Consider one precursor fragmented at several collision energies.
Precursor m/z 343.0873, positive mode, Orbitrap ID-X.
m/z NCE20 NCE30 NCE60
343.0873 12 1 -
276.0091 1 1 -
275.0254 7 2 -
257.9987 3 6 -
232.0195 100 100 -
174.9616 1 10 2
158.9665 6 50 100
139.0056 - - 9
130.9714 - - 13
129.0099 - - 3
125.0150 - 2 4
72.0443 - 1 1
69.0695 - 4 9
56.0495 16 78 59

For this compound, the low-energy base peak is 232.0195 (C9H11ClNO2S+) and the high-energy base peak is 158.9665 (C6H4ClOS+).
Q: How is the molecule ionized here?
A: [M+H]+
Q: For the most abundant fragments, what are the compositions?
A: 232.0195 C9H11ClNO2S+, 158.9665 C6H4ClOS+, 130.9714 C5H4ClS+, 56.0495 C3H6N+
Q: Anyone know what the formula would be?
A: C15H19ClN2O3S
Q: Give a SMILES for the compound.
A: C(=O)(NC1CCCC1)N1CC(S(=O)(=O)c2ccc(Cl)cc2)C1
